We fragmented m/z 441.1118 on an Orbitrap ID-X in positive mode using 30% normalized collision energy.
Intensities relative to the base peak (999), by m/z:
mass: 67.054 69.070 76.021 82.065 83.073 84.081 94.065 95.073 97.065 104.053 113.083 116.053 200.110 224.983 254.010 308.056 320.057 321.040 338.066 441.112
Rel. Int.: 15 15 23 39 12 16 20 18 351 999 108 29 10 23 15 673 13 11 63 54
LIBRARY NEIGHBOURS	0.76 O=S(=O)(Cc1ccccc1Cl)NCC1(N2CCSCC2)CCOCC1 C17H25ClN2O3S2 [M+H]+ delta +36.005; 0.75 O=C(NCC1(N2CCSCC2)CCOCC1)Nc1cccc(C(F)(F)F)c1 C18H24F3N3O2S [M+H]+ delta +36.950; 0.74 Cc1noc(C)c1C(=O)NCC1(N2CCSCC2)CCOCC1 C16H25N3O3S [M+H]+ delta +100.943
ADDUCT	[M+H]+
NEUTRAL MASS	440.1051
CANDIDATE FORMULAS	C17H23F3N2O4S2 (-1.4 ppm), C23H16N6O2S (-2.3 ppm), C10H21ClF3N8O4P (-4.3 ppm); 156 CHNOPSFCl formulas within 5 ppm
FORMULA	C17H23F3N2O4S2
SMILES	FC(F)(F)Oc1ccccc1S(=O)(=O)NCC1(N2CCSCC2)CCOCC1
